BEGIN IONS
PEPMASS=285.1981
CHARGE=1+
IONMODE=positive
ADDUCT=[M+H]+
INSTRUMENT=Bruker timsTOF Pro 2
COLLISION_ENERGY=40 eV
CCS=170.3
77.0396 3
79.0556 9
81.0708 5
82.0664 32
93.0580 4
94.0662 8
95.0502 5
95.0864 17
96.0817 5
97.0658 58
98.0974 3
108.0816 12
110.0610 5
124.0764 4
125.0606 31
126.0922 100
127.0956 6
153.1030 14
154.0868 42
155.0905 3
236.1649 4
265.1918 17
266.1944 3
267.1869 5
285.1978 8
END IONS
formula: C15H25FN2O2
smiles: O=C(NCC1CCC(F)CC1)C12CNCC1CCOC2
